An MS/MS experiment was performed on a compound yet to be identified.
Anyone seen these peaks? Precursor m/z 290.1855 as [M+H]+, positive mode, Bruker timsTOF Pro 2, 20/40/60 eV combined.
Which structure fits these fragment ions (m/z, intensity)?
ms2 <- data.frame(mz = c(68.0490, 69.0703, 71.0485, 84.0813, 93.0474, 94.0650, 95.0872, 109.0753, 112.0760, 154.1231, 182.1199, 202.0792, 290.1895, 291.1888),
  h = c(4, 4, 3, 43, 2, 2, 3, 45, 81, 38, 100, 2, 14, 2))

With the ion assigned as [M+H]+, the free molecule has mass 290.1855 - 1.0073 = 289.1782.
Of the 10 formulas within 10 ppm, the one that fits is C16H23N3O2 (-2.8 ppm, RDBE 7).
Fragment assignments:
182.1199 C10H16NO2+, loss of C6H8N2
154.1231 C9H16NO+, loss of C7H8N2O
112.0760 C6H10NO+, loss of C10H14N2O
109.0753 C6H9N2+, loss of C10H15NO2
84.0813 C5H10N+, loss of C11H14N2O2; tetrahydropyridinium (piperidine type)
69.0703 C5H9+, loss of C11H15N3O2
68.0490 C4H6N+, loss of C12H18N2O2
Structural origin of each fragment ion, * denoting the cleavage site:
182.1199 *C(=O)C1CCCN(C(=O)C(C)C)C1
154.1231 *C1CCCN(C(=O)C(C)C)C1
109.0753 *N(C)c1ccccn1
84.0813 *C1CCCN(*)C1
Match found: C16H23N3O2 / CC(C)C(=O)N1CCCC(C(=O)N(C)c2ccccn2)C1
